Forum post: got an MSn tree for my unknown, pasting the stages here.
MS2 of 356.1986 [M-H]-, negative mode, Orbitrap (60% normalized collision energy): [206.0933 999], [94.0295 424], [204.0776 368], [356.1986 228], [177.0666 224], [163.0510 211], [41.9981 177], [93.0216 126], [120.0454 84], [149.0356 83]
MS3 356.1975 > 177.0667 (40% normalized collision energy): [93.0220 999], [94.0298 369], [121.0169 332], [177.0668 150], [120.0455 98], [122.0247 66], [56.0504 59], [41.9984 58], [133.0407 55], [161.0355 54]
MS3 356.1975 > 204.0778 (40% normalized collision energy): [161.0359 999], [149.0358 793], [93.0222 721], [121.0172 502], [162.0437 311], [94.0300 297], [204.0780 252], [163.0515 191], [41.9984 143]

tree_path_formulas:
C20H26N3O3- -(C11H17NO)-> C9H9N2O2-
C20H26N3O3- -(C10H16O)-> C10H10N3O2-
FORMULA: C20H27N3O3
SMILES: O=C(c1ccc(=O)[nH]c1)N1CCN(C(=O)C2CC2C2CCCCC2)CC1
